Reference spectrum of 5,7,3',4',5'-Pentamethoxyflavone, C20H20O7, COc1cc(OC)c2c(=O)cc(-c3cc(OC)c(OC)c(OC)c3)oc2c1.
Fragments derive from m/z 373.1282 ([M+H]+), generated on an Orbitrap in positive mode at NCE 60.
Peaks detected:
+++ (30-100%): 283.096 284.104 312.099 343.081 357.096
++ (5-30%): 269.080 328.057 339.086
